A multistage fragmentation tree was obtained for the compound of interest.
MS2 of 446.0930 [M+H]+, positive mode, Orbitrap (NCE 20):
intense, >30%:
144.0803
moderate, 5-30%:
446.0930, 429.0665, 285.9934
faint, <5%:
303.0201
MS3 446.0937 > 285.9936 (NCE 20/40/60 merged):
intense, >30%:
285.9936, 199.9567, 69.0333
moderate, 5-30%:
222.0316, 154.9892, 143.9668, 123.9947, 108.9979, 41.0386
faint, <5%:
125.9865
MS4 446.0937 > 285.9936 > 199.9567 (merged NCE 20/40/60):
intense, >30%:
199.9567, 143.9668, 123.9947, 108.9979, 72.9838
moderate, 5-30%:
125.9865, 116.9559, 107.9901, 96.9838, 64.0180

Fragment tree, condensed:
C21H21ClN3O4S+ -(C10H12N2)-> C11H9ClNO4S+ -(C4H6O2)-> C7H3ClNO2S+
{"formula": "C21H20ClN3O4S", "smiles": "CC1CS(=O)(=O)N(c2ccc(C(=O)NCCc3c[nH]c4ccccc34)c(Cl)c2)C1=O"}
